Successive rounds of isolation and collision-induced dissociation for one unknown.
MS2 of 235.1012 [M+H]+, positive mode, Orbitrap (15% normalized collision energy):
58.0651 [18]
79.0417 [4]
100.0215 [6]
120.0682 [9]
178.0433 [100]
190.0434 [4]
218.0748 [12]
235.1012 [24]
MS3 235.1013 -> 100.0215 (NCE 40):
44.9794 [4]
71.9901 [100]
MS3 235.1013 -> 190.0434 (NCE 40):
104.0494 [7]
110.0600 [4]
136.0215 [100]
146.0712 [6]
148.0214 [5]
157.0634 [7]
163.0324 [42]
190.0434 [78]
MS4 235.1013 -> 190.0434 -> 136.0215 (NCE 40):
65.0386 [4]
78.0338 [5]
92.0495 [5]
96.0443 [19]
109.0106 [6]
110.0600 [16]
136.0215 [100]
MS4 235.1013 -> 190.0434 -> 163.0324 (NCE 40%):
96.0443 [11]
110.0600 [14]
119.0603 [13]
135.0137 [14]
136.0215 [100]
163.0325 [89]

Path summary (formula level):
C11H15N4S+ -(C7H9N3)-> C4H6NS+
C11H15N4S+ -(C2H7N)-> C9H8N3S+ -(C2H2N2)-> C7H6NS+
C11H15N4S+ -(C2H7N)-> C9H8N3S+ -(CHN)-> C8H7N2S+
1. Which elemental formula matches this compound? C11H14N4S
2. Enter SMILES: CC(=NNC(=S)N1CCC1)c1ccccn1
